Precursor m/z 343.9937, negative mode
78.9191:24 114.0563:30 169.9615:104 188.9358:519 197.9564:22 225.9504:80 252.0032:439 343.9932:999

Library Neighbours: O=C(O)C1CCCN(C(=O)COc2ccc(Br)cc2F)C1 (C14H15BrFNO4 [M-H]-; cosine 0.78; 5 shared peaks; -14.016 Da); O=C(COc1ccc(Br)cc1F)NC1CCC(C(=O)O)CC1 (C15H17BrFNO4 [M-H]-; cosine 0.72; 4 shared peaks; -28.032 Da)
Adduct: [M-H]-
Formula: C13H13BrFNO4
Precursor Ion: C13H12BrFNO4-
Fragments: 252.0032 C11H11BrNO-, 225.9504 C8H5BrNO2-, 188.9358 C6H3BrFO-
Diagnostic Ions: 78.9191 = bromide
Smiles: Fc1cc(Br)ccc1OCC(=O)N1CCC(C(=O)O)C1
Instrument: Bruker timsTOF Pro 2
Collision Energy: 20 eV
Ccs: 179.2
